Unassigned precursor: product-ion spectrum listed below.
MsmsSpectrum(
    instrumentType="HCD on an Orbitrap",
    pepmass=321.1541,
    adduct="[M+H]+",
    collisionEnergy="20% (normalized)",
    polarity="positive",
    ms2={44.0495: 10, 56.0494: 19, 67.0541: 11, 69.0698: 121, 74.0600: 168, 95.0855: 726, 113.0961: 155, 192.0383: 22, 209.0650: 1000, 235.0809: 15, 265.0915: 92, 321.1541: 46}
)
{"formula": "C13H19F3N4O2", "smiles": "CC1(C)CC(NC(=O)Nc2cnn(CC(F)(F)F)c2)CCO1"}
